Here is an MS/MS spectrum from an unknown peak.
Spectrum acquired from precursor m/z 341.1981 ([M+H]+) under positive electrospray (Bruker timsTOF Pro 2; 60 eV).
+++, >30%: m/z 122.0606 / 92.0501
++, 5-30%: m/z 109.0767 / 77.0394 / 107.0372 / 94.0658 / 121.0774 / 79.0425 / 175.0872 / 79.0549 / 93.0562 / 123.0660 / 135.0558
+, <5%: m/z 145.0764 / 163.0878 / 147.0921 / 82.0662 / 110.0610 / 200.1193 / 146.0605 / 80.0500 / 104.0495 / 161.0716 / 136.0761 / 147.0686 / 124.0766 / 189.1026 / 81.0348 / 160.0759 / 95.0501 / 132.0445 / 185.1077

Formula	C19H24N4O2
Smiles	COc1cccc(CN2CCCC(C(=O)Nc3cccc(C)n3)C2)n1
